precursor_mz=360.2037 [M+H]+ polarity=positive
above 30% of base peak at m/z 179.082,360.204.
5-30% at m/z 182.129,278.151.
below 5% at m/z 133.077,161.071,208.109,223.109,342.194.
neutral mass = 359.1957
candidate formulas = C18H25N5O3 (+1.9 ppm), C15H29ClF3N3O (+3.6 ppm), C12H30ClN5O5 (+8.0 ppm); 39 CHNOPSFCl formulas within 10 ppm
formula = C18H25N5O3
precursor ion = C18H26N5O3+
fragments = 278.151 C14H20N3O3+; 182.129 C9H16N3O+; 179.082 C9H11N2O2+
smiles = Cn1cc(C2(C)CN(C(=O)c3c[nH]nc3C3CCOCC3)CCO2)cn1
instrument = Bruker timsTOF Pro 2
collision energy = 20 eV
ccs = 178.2
